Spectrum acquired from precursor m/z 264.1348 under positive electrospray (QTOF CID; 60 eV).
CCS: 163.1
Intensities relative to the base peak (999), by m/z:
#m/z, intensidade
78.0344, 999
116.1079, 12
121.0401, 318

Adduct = [M+H]+
Neutral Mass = 263.1270
Candidate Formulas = C13H17N3O3 (+2.0 ppm), C11H19F2N3S (+2.8 ppm), C11H22NO4P (-4.3 ppm), C8H18ClN7O (+5.3 ppm), C11H14FN7 (-7.4 ppm); 11 CHNOPSFCl formulas within 10 ppm
Formula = C13H17N3O3
Name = 2-(2,2-dimethylmorpholin-4-yl)-2-oxo-N-(pyridin-2-yl)acetamide
Smiles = CC1(C)CN(C(=O)C(=O)Nc2ccccn2)CCO1
